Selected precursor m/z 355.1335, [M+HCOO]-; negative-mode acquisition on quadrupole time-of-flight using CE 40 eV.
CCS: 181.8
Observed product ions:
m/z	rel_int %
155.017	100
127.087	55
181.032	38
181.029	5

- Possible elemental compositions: C15H22N2O3S (+0.6 ppm), C12H23FN2O4S (-3.1 ppm), C13H21F3N2OS (+8.5 ppm); 37 CHNOPSFCl formulas within 10 ppm
- Formula: C15H22N2O3S
- Peak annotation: 181.032 C9H9O2S-, 155.017 C7H7O2S-, 127.087 C6H11N2O-
- Annotation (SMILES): C(c1ccccc1)S(=O)(=O)CCNC(=O)NC1CCCC1
- Proper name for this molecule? 3-cyclopentyl-1-(2-phenylmethanesulfonylethyl)urea
